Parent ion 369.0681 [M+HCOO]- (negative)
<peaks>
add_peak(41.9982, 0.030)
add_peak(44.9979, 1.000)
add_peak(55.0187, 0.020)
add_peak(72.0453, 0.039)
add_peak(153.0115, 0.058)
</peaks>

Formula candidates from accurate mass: C15H17ClN2O2S (-0.1 ppm), C10H20ClF3N2S2 (-2.9 ppm), C18H10F2N2O2 (-3.5 ppm), C9H17F4N2O2PS (+4.5 ppm); 47 CHNOPSFCl formulas within 5 ppm
What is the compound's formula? C15H17ClN2O2S
Peak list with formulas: 153.0115 C8H6ClO-; 72.0453 C3H6NO-; 41.9982 CNO-
Any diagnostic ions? 41.9982 = cyanate
Substructures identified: alcohol; urea; benzene ring; thiophene; aryl chloride
Deduced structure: O=C(NCCC(O)c1cccc(Cl)c1)NCc1cccs1
MS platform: Orbitrap ID-X
Which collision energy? NCE 60
